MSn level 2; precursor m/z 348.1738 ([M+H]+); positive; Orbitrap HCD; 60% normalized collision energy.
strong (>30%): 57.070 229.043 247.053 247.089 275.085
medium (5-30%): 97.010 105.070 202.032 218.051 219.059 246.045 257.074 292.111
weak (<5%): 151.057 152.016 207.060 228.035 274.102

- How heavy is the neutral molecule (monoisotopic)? 347.1667
- Assign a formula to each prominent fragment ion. 275.085 C14H15N2O2S+, 247.089 C13H15N2OS+, 247.053 C12H11N2O2S+
- Identify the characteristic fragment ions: 57.070 = butyl cation
- What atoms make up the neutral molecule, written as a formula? C18H25N3O2S
- Present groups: amide; aniline nitrogen; benzene ring; pyrrolidine; thiazole
- Structure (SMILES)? CCOc1ccc2nc(N3CCC(C(=O)NC(C)(C)C)C3)sc2c1
